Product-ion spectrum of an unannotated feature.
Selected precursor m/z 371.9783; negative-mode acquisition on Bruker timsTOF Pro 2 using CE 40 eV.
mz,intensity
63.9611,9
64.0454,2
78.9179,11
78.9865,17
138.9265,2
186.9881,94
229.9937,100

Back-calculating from [M+Cl]-, 371.9783 - 34.9694 yields a neutral mass of 337.0089 Da.
Allowing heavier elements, C10H16BrN3O3S fits at -2.0 ppm (RDBE 4).
How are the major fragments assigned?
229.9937 C7H9BrN3O-, loss of C3H7ClO2S
186.9881 C6H8BrN2-, loss of C4H8ClNO3S
78.9865 CH3O2S-, loss of C9H13BrClN3O
78.9179 Br-, loss of C10H16ClN3O3S; bromide
63.9611 O2S-, loss of C10H16BrClN3O
Product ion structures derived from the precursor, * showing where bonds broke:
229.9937 *NC(=O)c1[nH]nc(C(C)C)c1Br
186.9881 *c1[nH]nc(C(C)C)c1Br
78.9865 *S(C)(=O)=O
Taken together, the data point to CC(C)c1n[nH]c(C(=O)NCCS(C)(=O)=O)c1Br (C10H16BrN3O3S).
